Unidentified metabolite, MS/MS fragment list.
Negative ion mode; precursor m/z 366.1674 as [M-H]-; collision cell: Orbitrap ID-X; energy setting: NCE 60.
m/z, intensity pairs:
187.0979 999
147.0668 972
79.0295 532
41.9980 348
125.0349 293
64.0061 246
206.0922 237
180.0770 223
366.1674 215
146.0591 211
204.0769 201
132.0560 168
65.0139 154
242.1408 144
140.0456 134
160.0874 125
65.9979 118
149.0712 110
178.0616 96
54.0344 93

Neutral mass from [M-H]-: 366.1674 + 1.0073 = 367.1747 Da.
We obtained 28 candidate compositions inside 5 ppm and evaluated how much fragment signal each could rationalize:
C13H21F4N7O +0.8 ppm, 60%
C17H25N3O6 +0.9 ppm, 60%
C18H21N7O2 -2.7 ppm, 100%
C16H20F3N7 +3.9 ppm, 65%
For C18H21N7O2, m/z 41.9980 corresponds to CNO-; C16H20F3N7 offers no such fragment.
C18H21N7O2 (-2.7 ppm, RDBE 12) gives the best fit to the product ions.
Proposed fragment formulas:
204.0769 C10H10N3O2-, loss of C8H10N4
187.0979 C10H11N4-, loss of C8H9N3O2
180.0770 C8H10N3O2-, loss of C10H10N4
147.0668 C7H7N4-, loss of C11H13N3O2
146.0591 C7H6N4-, loss of C11H14N3O2
125.0349 C5H5N2O2-, loss of C13H15N5
79.0295 C4H3N2-, loss of C14H17N5O2
64.0061 C3N2-, loss of C15H20N5O2
41.9980 CNO-, loss of C17H20N6O; cyanate
Assign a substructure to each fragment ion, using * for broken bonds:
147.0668 *N(*)c1nccn2nc(C)cc12
146.0591 *N(*)c1nccn2nc(C)cc12
125.0349 *c1cc(=O)n(C)c(=O)[nH]1
The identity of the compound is Cc1cc2c(N3CC4CN(c5cc(=O)n(C)c(=O)[nH]5)CC4C3)nccn2n1, formula C18H21N7O2.
